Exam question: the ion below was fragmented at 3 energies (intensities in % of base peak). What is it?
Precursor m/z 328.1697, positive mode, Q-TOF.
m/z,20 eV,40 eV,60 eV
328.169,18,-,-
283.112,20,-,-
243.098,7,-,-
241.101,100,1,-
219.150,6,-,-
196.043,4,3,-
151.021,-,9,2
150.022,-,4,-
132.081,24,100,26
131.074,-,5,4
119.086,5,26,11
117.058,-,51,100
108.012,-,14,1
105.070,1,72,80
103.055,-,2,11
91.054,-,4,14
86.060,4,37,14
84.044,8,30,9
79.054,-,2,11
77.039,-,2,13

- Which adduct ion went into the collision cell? [M+H]+
- For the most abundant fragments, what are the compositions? 283.112 C13H19N2O3S+; 241.101 C11H17N2O2S+; 132.081 C9H10N+; 119.086 C9H11+; 108.012 C2H6NO2S+; 105.070 C8H9+; 103.055 C8H7+; 91.054 C7H7+
- Candidate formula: C15H25N3O3S
- What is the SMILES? C1CN(S(=O)(=O)NCC(c2ccc(C)cc2)N(C)C)CCO1
